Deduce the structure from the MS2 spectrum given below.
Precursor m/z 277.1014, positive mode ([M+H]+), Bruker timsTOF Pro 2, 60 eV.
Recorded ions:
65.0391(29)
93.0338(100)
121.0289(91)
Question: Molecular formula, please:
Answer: C14H16N2O2S
Question: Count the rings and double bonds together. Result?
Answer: 8
Question: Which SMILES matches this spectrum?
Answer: CC(C)COc1ccc(C(=O)Nc2nccs2)cc1
